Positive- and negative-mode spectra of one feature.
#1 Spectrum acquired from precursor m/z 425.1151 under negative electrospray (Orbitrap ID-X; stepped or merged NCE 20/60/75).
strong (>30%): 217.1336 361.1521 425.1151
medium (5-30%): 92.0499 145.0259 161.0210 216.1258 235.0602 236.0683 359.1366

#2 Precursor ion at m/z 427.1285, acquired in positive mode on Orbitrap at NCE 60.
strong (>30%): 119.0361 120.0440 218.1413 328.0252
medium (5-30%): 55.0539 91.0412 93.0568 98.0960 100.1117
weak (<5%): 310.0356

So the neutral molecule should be 426.1224 from 425.1151 as [M-H]-; 426.1212 from 427.1285 as [M+H]+.
1. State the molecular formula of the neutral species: C20H21F3N2O3S
2. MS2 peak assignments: from the [M-H]- precursor, 217.1336 C13H17N2O-; 92.0499 C6H6N-
3. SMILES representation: O=C(c1ccc(NS(=O)(=O)c2cccc(C(F)(F)F)c2)cc1)N1CCCCCC1
